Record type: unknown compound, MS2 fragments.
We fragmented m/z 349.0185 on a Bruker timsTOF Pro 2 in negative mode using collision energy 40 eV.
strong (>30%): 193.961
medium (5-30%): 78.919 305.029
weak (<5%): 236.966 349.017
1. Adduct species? [M-H]-
2. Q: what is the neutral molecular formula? C15H15BrN2O3
3. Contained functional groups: carboxylic acid; amide; benzene ring; indole; pyrrolidine; aryl bromide
4. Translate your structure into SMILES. CC1(C(=O)O)CCN(C(=O)c2[nH]c3ccccc3c2Br)C1
